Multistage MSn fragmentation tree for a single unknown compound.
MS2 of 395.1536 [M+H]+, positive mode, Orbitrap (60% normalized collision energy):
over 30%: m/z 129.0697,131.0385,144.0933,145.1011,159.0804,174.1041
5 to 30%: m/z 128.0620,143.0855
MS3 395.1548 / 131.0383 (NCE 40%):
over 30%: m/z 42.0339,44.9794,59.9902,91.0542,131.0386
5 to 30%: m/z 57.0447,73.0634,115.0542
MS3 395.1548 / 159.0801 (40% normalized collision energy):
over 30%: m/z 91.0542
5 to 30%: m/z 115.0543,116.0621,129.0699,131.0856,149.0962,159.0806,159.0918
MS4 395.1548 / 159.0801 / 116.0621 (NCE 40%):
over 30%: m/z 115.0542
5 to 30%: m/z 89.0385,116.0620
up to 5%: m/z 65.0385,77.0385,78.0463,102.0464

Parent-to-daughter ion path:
C21H23N4O2S+, minus C18H16O2 gives C3H7N4S+
C21H23N4O2S+, minus C10H12N4OS gives C11H11O+, minus C2H3O gives C9H8+
Formula	C21H22N4O2S
Smiles	Nn1c(COc2ccccc2)nnc1SCC(=O)c1ccc2c(c1)CCCC2
